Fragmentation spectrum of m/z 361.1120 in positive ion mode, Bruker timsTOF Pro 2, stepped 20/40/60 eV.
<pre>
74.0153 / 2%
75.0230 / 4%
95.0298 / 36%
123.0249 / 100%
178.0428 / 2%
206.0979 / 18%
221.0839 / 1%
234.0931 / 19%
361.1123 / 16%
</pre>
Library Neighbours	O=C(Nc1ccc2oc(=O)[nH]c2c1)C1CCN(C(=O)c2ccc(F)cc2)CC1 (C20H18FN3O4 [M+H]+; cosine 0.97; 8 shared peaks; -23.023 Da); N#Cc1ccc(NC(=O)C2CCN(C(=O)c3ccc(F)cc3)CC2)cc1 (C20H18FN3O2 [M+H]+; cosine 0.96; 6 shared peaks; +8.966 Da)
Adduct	[M+H]+
Formula	C19H18ClFN2O2
Precursor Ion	C19H19ClFN2O2+
Fragments	234.0931 C13H13FNO2+, 123.0249 C7H4FO+, 95.0298 C6H4F+
Smiles	O=C(Nc1ccc(Cl)cc1)C1CCN(C(=O)c2ccc(F)cc2)CC1
